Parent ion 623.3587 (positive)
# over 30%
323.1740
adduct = [2M+Na]+
neutral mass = 300.1838
formula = C18H24N2O2
fragments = 323.1740 C18H24N2NaO2+
instrument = Bruker timsTOF Pro 2
collision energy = 20 eV
ccs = 236.9
